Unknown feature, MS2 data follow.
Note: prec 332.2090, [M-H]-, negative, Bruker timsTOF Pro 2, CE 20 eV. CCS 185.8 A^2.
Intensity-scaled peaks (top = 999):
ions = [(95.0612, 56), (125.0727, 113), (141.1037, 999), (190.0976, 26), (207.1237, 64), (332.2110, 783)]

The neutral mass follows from [M-H]- as 332.2090 + 1.0073 = 333.2163 Da.
Searched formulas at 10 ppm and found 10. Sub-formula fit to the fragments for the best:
C17H27N5O2 -0.6 ppm, 100%
C14H28FN5O3 -4.0 ppm, 93%
C15H32N3O3P -5.6 ppm, 93%
C17H27N5O2 explains the most fragment signal, so it is taken as the formula (-0.6 ppm, 7 rings plus double bonds).
Proposed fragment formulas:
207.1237 C10H15N4O-, loss of C7H11NO
141.1037 C7H13N2O-, loss of C10H13N3O
125.0727 C6H9N2O-, loss of C11H17N3O
95.0612 C5H7N2-, loss of C12H19N3O2
Output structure C(=O)(NC1CCCCC1)NC1CCC(=O)N(C)C1c1ccnn1C, formula C17H27N5O2.
